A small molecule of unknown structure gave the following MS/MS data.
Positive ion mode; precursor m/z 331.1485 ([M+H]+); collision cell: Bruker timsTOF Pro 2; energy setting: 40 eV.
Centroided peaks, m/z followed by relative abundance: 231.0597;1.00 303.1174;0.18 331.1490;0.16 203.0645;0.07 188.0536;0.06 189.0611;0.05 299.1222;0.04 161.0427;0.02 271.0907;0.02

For [M+H]+ the neutral molecule weighs 331.1485 - 1.0073 = 330.1412.
58 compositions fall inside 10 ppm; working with C18H22N2O2S (+3.1 ppm; RDBE 9).
Fragment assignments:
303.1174 C16H19N2O2S+, loss of ethylene (C2H4)
299.1222 C17H19N2OS+, loss of methanol (CH4O)
231.0597 C12H11N2OS+, loss of C6H12O
203.0645 C11H11N2S+, loss of C7H12O2
189.0611 C11H11NS+, loss of C7H12NO2
188.0536 C11H10NS+, loss of C7H13NO2
Give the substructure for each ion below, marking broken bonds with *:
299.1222 *C1(CC(=O)NCc2ccc(-c3scnc3C)cc2)CCC1
231.0597 *C(=O)NCc1ccc(-c2scnc2C)cc1
203.0645 *NCc1ccc(-c2scnc2C)cc1
189.0611 *Cc1ccc(-c2scnc2C)cc1
In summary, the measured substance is COC1(CC(=O)NCc2ccc(-c3scnc3C)cc2)CCC1, of composition C18H22N2O2S.
